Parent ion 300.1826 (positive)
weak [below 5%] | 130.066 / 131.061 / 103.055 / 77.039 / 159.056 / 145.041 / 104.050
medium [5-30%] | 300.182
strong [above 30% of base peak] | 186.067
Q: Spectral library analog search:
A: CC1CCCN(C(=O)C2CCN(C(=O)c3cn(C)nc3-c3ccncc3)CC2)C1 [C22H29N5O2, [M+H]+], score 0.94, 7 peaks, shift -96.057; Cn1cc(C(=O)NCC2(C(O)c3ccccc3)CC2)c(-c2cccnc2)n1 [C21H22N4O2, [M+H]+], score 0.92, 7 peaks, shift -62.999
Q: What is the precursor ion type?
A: [M+H]+
Q: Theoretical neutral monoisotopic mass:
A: 299.1746
Q: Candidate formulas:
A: C8H23ClFN9 (+1.4 ppm), C16H21N5O (+2.4 ppm), C15H26ClN3O (-3.7 ppm); 16 CHNOPSFCl formulas within 10 ppm
Q: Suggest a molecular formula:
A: C16H21N5O
Q: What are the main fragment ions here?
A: 186.067 C10H8N3O+
Q: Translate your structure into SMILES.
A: CC1CN(C)CCN1C(=O)c1cn(C)nc1-c1cccnc1
Q: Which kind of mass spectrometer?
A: Bruker timsTOF Pro 2
Q: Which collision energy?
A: stepped 20/40/60 eV
Q: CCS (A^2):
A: 176.2
